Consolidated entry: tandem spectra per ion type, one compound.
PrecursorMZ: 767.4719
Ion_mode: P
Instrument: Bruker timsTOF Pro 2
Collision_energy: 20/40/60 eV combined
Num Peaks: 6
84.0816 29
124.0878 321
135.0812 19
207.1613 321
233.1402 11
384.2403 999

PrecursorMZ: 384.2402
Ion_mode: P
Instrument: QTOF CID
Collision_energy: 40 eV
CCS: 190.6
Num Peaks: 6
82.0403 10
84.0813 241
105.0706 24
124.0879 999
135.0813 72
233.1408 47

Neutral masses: 383.2323 from 767.4719 as [2M+H]+, 383.2329 from 384.2402 as [M+H]+.
formula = C21H29N5O2
fragments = from the [2M+H]+ precursor, 384.2403 C21H30N5O2+; 207.1613 C11H19N4+; 124.0878 C6H10N3+
smiles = COc1cc(C)ccc1CNC(=O)N1CCCCC1c1nnc2n1CCCC2
